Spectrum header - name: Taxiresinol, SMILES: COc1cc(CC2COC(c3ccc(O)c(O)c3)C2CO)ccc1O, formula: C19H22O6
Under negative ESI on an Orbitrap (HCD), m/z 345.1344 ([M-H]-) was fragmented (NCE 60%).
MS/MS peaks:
|m/z|norm. int.|
|:-:|:-:|
|109.029|12|
|123.045|6|
|131.071|4|
|159.045|40|
|160.053|14|
|161.061|100|
|178.064|4|
|225.055|3|
|241.050|57|
|269.081|3|
|299.091|6|
|329.101|3|
